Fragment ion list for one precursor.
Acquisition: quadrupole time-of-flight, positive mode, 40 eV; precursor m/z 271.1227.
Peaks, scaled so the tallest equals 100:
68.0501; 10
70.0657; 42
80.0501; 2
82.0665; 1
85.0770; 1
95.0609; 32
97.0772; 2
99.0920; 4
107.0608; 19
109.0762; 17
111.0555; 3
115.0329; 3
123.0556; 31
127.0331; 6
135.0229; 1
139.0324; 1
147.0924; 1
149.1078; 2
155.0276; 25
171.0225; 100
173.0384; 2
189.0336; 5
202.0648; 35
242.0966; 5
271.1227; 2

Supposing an [M+H]+ ion, M works out to 271.1227 - 1.0073 = 270.1154 Da.
Entry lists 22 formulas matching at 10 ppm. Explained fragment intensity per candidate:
C9H12F2N8 +0.5 ppm, 62%
C11H18N4O2S +1.4 ppm, 82%
C10H20ClFN2O3 +2.9 ppm, 49%
Annotation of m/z 127.0331 as C5H7N2S+ requires C11H18N4O2S; C9H12F2N8 cannot supply it.
Most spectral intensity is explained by C11H18N4O2S; it sits at +1.4 ppm with RDBE 5.
So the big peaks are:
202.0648 C7H12N3O2S+, loss of C4H7N
171.0225 C6H7N2O2S+, loss of C5H12N2
155.0276 C6H7N2OS+, loss of C5H12N2O
109.0762 C6H9N2+, loss of C5H10N2O2S
107.0608 C6H7N2+, loss of C5H12N2O2S
95.0609 C5H7N2+, loss of C6H12N2O2S
70.0657 C4H8N+, loss of C7H11N3O2S; pyrrolinium (proline/pyrrolidine immonium)
The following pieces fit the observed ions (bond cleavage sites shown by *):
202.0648 *N(C)S(=O)(=O)c1cnc2n1CCC2
171.0225 *S(=O)(=O)c1cnc2n1CCC2
109.0762 *c1cnc2n1CCC2
107.0608 *c1cnc2n1CCC2
These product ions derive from CN(C1CCNC1)S(=O)(=O)c1cnc2n1CCC2, molecular formula C11H18N4O2S.
